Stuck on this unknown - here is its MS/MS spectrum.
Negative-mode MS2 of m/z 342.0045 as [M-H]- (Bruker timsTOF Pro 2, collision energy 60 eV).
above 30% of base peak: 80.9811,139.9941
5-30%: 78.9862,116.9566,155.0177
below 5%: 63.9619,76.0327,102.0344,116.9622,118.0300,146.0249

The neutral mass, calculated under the [M-H]- assumption, is 342.0045 + 1.0073 = 343.0118 Da.
Formula: C14H14ClNO3S2, +4.1 ppm, RDBE 8 (one of 116 candidates at 10 ppm).
Fragment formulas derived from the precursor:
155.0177 C7H7O2S-, loss of C7H6ClNOS
116.9566 C4H2ClS-, loss of C10H11NO3S
80.9811 C4HS-, loss of C10H12ClNO3S
78.9862 CH3O2S-, loss of C13H10ClNOS
For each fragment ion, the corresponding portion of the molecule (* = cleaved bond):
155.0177 *c1ccc(S(C)(=O)=O)cc1
116.9566 *c1ccc(Cl)s1
80.9811 *c1ccc(*)s1
78.9862 *S(C)(=O)=O
Output: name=5-chloro-N-[1-(4-methanesulfonylphenyl)ethyl]thiophene-2-carboxamide; formula=C14H14ClNO3S2; smiles=CC(NC(=O)c1ccc(Cl)s1)c1ccc(S(C)(=O)=O)cc1
